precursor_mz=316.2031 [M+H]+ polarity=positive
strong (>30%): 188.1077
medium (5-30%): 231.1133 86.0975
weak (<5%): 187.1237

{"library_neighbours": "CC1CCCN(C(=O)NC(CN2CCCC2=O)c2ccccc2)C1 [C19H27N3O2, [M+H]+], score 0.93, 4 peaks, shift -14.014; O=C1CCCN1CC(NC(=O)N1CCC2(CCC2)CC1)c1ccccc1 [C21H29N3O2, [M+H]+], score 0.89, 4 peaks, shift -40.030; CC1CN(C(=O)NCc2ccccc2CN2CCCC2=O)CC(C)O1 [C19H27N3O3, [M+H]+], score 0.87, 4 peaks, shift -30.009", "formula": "C18H25N3O2", "smiles": "CN(C(=O)NC(CN1CCCC1=O)c1ccccc1)C1CCC1", "name": "3-cyclobutyl-3-methyl-1-[2-(2-oxopyrrolidin-1-yl)-1-phenylethyl]urea", "instrument": "Bruker timsTOF Pro 2", "collision_energy": "20 eV", "ccs": "176.7"}
